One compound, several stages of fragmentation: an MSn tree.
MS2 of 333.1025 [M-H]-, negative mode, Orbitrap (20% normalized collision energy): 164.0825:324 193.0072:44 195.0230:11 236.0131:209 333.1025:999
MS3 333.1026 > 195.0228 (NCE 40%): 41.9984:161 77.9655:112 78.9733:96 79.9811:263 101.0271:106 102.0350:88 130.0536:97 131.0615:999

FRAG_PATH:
C15H17N4O3S- -(C7H10N2O)-> C8H7N2O2S-
formula: C15H18N4O3S
smiles: CCC(C#N)(CC)c1nc(Cc2cccc(S(N)(=O)=O)c2)no1
